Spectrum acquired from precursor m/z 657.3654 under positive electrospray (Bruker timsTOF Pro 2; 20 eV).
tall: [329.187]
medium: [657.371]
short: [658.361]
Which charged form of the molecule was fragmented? [2M+H]+. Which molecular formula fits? C19H24N2O3.
